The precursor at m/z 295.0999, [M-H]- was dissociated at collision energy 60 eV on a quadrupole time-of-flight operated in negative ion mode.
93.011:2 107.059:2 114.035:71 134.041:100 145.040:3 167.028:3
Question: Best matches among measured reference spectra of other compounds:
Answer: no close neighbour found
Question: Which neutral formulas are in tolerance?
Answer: C16H13FN4O (-0.5 ppm), C10H17F5O4 (+8.4 ppm), C17H22Cl2 (-9.0 ppm); 36 CHNOPSFCl formulas within 10 ppm
Question: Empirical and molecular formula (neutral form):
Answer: C16H13FN4O
Question: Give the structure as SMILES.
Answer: c1ccnc(C)c1NC(=O)c1cc(F)ccc1-n1cccn1
